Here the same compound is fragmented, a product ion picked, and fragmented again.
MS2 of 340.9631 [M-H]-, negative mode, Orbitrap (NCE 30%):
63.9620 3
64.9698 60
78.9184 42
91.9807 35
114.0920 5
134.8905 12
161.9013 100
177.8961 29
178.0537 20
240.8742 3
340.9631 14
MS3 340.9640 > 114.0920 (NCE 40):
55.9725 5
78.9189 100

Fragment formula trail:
C9H14BrN2O3S2- -(C3H2BrNO2S2)-> C6H12NO-
Question: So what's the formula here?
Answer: C9H15BrN2O3S2
Question: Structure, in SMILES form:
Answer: CC(C)CC(O)CNS(=O)(=O)c1sncc1Br
